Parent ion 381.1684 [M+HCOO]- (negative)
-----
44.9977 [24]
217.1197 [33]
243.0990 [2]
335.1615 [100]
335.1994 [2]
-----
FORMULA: C18H20N6O
NEUTRAL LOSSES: CH2O2 (formic acid from the adduct) to 335.1615
SMILES: Cc1nc(NCCNC(=O)Cc2ccccc2)cc(-n2cccn2)n1
INSTRUMENT: Orbitrap ID-X
COLLISION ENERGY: 20% (normalized)
